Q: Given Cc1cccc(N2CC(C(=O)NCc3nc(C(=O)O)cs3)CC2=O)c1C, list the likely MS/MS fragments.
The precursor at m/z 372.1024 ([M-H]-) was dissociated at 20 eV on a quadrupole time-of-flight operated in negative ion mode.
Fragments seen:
113.018 ... 44 C4H5N2S-, 287.085 ... 18, 328.112 ... 100 C17H18N3O2S-, 372.105 ... 13 C18H18N3O4S-
CCS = 201.5
